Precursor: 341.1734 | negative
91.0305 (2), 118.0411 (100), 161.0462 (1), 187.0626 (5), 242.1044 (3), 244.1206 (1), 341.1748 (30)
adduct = [M-H]-
candidate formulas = C17H22N6O2 (+0.7 ppm), C16H26F4O3 (-3.3 ppm), C12H28FN4O4P (-7.4 ppm), C17H27FN2O2S (+8.6 ppm); 45 CHNOPSFCl formulas within 10 ppm
formula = C17H22N6O2
fragments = 187.0626 C9H7N4O-; 118.0411 C6H4N3-
name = N-[1-(1-methyl-2-oxopyrrolidin-3-yl)piperidin-4-yl]-3H-imidazo[4,5-b]pyridine-5-carboxamide
smiles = n1c(C(=O)NC2CCN(C3CCN(C)C3=O)CC2)ccc2nc[nH]c12
instrument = Bruker timsTOF Pro 2
collision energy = 40 eV
ccs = 185.5
